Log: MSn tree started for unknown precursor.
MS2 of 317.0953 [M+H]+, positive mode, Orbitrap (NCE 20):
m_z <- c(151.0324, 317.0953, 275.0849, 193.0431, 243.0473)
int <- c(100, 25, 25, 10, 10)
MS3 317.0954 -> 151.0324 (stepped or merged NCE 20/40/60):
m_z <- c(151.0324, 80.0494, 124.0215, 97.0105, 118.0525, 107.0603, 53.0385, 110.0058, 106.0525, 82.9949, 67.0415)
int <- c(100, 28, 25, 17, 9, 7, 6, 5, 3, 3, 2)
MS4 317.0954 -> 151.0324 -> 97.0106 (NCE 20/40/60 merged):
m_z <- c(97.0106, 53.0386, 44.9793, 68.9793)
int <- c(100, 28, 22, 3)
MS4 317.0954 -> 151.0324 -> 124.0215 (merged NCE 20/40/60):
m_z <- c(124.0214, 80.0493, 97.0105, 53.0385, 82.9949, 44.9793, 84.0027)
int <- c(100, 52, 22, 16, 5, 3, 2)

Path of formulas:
C16H17N2O3S+ -(C9H10O3)-> C7H7N2S+ -(C2H2N2)-> C5H5S+
C16H17N2O3S+ -(C9H10O3)-> C7H7N2S+ -(CHN)-> C6H6NS+
formula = C16H16N2O3S
smiles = COc1ccc(C2CC(c3ccsc3)=NN2C(C)=O)cc1O
